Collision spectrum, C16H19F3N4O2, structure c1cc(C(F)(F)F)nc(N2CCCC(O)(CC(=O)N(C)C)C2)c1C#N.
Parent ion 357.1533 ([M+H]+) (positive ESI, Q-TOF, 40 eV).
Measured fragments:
High (>30%): 266.090 [C13H11F3N3+]
Mid (5-30%): 200.044 [C8H5F3N3+] 251.068
Low (<5%): 72.045 [C3H6NO+] 140.108 [C8H14NO+] 180.038 246.084 [C13H10F2N3+]
